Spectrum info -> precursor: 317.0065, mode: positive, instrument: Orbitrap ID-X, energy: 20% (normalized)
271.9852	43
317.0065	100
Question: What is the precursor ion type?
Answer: [M+H]+
Question: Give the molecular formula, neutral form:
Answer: C10H13BrN4OS
Question: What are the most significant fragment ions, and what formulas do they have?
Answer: 271.9852 C9H11BrN3S+
Question: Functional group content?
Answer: amide, thioether, pyrrolidine, pyrimidine, aryl bromide
Question: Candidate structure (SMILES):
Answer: CSc1ncc(Br)c(N2CCCC2C(N)=O)n1
